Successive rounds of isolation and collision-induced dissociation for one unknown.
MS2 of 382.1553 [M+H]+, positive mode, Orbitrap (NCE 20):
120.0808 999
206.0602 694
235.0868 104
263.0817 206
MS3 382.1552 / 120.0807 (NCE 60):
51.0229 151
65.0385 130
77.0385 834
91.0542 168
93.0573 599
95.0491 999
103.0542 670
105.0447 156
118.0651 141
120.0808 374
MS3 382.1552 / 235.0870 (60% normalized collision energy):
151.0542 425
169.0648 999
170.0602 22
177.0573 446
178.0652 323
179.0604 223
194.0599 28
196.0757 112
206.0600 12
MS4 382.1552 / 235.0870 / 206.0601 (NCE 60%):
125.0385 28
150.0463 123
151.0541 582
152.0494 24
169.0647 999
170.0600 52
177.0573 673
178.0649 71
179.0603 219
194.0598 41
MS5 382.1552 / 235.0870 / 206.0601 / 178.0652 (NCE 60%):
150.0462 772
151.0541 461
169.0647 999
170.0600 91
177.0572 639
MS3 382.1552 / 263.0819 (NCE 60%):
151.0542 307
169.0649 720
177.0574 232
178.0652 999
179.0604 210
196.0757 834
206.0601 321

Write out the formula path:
C24H20N3O2+, minus C16H10N2O2 gives C8H10N+
C24H20N3O2+, minus C9H9NO gives C15H11N2O+, minus CH3N gives C14H8NO+, minus CO gives C13H8N+
C24H20N3O2+, minus C8H9N gives C16H11N2O2+
Which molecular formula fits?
C24H19N3O2
SMILES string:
N#Cc1ccccc1-c1ccccc1C(=O)NCC(=O)N1CCc2ccccc21
